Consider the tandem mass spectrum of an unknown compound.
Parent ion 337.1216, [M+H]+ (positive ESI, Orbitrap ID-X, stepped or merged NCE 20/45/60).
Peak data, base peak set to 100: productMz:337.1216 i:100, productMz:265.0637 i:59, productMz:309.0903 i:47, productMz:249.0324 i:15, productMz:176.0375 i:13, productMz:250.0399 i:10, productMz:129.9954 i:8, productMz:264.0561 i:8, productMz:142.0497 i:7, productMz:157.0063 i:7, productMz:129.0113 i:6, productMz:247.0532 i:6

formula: C16H20N2O4S
smiles: CCOC(=O)c1sc(=Nc2ccc(OC)cc2)n(CCO)c1C
